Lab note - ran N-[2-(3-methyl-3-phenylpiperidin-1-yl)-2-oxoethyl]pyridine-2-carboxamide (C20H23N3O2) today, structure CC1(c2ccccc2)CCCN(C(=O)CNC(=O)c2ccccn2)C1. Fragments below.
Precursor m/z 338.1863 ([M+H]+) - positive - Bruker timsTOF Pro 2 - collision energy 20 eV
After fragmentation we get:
peakList = [(135.056,18,"C7H7N2O+"),(163.051,46,"C8H7N2O2+"),(176.144,100,"C12H18N+"),(338.187,9,"C20H24N3O2+")]
